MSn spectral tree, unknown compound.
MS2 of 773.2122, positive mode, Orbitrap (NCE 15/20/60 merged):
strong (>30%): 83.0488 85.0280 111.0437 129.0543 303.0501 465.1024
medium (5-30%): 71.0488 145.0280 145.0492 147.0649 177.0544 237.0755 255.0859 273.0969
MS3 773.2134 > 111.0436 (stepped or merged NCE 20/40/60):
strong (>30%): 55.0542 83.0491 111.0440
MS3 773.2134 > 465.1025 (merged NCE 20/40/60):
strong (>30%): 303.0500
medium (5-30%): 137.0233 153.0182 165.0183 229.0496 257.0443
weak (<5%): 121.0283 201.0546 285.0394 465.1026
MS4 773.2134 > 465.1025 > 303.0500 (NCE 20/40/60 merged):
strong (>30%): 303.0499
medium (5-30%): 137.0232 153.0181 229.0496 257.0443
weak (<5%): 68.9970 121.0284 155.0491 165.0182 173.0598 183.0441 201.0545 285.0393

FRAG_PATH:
C33H41O21+ -(C27H34O19)-> C6H7O2+
C33H41O21+ -(C12H20O9)-> C21H21O12+ -(C6H10O5)-> C15H11O7+
adduct: [M+H]+
formula: C33H40O21
smiles: CC1OC(Oc2c(-c3ccc(O)c(O)c3)oc3cc(OC4OC(CO)C(O)C(O)C4O)cc(O)c3c2=O)C(O)C(O)C1OC1OC(CO)C(O)C(O)C1O
